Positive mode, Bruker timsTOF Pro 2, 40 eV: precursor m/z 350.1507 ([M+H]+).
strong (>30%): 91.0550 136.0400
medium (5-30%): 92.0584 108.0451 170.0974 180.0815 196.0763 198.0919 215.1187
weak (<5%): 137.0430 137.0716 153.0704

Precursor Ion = C20H20N3O3+
Fragments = 215.1187 C13H15N2O+; 198.0919 C13H12NO+; 180.0815 C13H10N+; 136.0400 C7H6NO2+; 91.0550 C7H7+
Formula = C20H19N3O3
Rdbe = 13
Smiles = Cc1ccc(C(=O)NCc2ccnc(OCc3ccccc3)c2)c(=O)[nH]1
